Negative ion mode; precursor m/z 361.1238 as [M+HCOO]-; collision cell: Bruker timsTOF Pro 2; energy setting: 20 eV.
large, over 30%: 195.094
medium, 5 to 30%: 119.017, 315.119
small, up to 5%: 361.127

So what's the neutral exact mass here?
316.1257
Which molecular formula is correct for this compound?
C14H21FN2O3S
What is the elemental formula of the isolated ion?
C15H22FN2O5S-
List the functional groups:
sulfone, urea, benzene ring, aryl fluoride
Enter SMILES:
Cc1cc(F)ccc1CCNC(=O)NC(C)CS(C)(=O)=O
